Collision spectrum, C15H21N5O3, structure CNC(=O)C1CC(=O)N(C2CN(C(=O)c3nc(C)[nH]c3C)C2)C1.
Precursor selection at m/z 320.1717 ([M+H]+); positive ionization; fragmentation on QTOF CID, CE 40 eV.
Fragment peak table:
96.0811 / 4 = C6H10N+, 122.0604 / 3 = C7H8NO+, 123.0559 / 100 = C6H7N2O+, 126.0553 / 15 = C6H8NO2+, 140.0714 / 6 = C7H10NO2+, 180.1139 / 3 = C9H14N3O+, 181.0981 / 4 = C9H13N2O2+, 199.1085 / 6
Collision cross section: 173.9
